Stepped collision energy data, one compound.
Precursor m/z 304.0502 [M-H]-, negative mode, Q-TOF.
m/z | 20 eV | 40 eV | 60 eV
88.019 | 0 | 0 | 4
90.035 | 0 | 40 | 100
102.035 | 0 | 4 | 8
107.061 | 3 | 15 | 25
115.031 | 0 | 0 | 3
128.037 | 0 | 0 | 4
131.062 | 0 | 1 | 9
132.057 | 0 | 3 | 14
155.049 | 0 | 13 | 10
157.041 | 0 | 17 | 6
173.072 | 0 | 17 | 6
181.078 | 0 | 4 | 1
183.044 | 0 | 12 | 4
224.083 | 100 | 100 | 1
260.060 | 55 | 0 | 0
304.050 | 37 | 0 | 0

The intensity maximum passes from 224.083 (C13H10N3O-) at low energy to 90.035 (C6H4N-) at high energy.
1. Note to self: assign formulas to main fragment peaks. 260.060 C13H11ClN3O-; 224.083 C13H10N3O-; 132.057 C7H6N3-; 107.061 C6H7N2-; 90.035 C6H4N-
2. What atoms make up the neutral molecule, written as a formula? C14H12ClN3O3
3. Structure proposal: O=C(O)c1cc(Cl)cc(NC(=O)c2cc(C3CC3)[nH]n2)c1
